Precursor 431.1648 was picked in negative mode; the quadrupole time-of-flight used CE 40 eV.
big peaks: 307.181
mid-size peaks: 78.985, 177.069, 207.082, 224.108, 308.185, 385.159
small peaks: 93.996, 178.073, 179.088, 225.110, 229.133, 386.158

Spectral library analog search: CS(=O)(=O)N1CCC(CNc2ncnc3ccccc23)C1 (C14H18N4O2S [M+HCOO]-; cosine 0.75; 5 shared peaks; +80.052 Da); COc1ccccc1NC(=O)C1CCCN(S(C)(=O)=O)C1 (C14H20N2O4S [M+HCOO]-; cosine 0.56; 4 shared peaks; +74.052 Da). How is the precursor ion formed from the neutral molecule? [M+HCOO]-. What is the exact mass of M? 386.1664. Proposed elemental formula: C21H26N2O3S. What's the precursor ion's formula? C22H27N2O5S-. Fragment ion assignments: 307.181 C20H23N2O-; 224.108 C15H14NO-; 177.069 C6H13N2O2S-. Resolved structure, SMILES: C1C(CNC(=O)CC(c2ccccc2)c2ccccc2)CCN1S(C)(=O)=O. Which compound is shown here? N-[(1-methanesulfonylpyrrolidin-3-yl)methyl]-3,3-diphenylpropanamide.
